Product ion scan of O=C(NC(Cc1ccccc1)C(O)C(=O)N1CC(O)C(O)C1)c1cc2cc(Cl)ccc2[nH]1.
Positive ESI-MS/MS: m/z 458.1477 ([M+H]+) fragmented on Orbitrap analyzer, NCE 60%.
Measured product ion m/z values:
178.0057[100.0] "C9H5ClNO+"
162.0762[4.1] "C6H12NO4+"
150.0105[3.9] "C8H5ClN+"
132.0807[10.2] "C9H10N+"
120.0806[14.9] "C8H10N+"
115.0541[4.3] "C9H7+"
104.0704[10.9] "C4H10NO2+"
91.0540[5.2] "C7H7+"
